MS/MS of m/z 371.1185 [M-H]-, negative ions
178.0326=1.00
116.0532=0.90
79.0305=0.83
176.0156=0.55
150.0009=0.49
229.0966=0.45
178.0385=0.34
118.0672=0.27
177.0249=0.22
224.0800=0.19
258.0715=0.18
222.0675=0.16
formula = C18H20N4O3S
smiles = N(C(=O)c1cnccn1)c1sc2c(c1C(=O)N1CCOCC1)CCCC2
name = N-[3-(morpholine-4-carbonyl)-4,5,6,7-tetrahydro-1-benzothiophen-2-yl]pyrazine-2-carboxamide
instrument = Bruker timsTOF Pro 2
collision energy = 60 eV
ccs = 188.2
